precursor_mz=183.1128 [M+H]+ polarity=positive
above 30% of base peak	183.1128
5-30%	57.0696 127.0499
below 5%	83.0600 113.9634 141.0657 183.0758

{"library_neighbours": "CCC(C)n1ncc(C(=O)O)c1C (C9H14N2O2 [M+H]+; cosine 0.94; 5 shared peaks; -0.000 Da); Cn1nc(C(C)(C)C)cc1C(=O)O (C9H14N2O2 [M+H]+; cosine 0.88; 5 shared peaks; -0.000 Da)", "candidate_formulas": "C9H14N2O2 (0.0 ppm), C4H15ClN6 (+4.7 ppm)", "formula": "C9H14N2O2", "diagnostic_ions": "57.0696 = butyl cation", "groups": "carboxylic acid, pyrazole", "smiles": "Cn1cc(C(=O)O)c(C(C)(C)C)n1", "name": "3-tert-butyl-1-methyl-1H-pyrazole-4-carboxylic acid", "instrument": "Orbitrap ID-X", "collision_energy": "NCE 20"}
